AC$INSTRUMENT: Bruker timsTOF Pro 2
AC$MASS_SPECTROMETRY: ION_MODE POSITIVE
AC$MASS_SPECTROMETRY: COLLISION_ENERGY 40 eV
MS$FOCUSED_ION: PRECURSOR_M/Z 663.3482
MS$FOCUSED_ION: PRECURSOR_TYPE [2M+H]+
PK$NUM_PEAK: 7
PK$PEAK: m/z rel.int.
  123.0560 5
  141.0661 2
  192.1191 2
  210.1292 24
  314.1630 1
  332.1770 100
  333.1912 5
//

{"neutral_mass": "331.1696", "formula": "C18H22FN3O2", "groups": "amide, alcohol, benzene ring, piperidine, imidazole, aryl fluoride", "smiles": "O=C(CCc1cnc[nH]1)N1CCC(O)(Cc2ccccc2F)CC1"}
